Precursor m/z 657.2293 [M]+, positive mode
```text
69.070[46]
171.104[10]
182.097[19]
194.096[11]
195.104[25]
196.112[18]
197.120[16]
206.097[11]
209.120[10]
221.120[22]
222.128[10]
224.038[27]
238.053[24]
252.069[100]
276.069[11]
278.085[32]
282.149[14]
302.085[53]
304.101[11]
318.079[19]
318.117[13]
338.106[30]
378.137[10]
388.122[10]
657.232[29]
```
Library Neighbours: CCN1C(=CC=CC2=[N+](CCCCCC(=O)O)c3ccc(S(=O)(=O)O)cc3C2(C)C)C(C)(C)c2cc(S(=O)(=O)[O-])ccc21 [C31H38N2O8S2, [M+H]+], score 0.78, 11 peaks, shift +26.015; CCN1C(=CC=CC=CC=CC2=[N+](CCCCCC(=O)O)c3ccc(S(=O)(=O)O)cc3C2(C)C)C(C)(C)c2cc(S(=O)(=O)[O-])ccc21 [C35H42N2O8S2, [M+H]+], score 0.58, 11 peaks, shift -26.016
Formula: C33H41N2O8S2+
Groups: carboxylic acid, aniline nitrogen, sulfonic acid, benzene ring
Smiles: CCN1C(=CC=CC=CC2=[N+](CCCCCC(=O)O)c3ccc(S(=O)(=O)O)cc3C2(C)C)C(C)(C)c2cc(S(=O)(=O)O)ccc21
Instrument: Orbitrap ID-X
Collision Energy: NCE 20/45/60 merged
